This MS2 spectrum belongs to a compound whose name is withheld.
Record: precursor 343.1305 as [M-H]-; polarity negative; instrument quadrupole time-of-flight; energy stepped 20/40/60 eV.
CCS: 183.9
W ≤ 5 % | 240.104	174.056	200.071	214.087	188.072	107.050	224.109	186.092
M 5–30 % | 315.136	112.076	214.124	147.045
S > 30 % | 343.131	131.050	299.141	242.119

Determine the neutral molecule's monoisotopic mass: 344.1372. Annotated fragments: 299.141 C17H19N2O3-; 242.119 C15H16NO2-; 131.050 C9H7O-. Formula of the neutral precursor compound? C18H20N2O5. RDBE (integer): 10. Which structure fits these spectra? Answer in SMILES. CNC(=O)C1CCC(C(=O)O)N(C(=O)c2coc3c(C)cccc23)C1.
